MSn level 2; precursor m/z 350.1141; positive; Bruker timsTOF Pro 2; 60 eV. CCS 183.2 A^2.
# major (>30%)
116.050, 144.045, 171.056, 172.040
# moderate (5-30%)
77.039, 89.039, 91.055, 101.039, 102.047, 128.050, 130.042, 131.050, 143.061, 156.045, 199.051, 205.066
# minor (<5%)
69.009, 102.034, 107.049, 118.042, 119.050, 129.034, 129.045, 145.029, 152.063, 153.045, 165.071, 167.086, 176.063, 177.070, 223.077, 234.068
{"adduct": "[M+H]+", "formula": "C19H15N3O4", "rdbe": "14", "groups": "amide; benzene ring; furan", "smiles": "c12ccccc1oc(C(=O)Nc1nonc1C)c2COc1ccccc1", "name": "N-(4-methyl-1,2,5-oxadiazol-3-yl)-3-(phenoxymethyl)-1-benzofuran-2-carboxamide"}
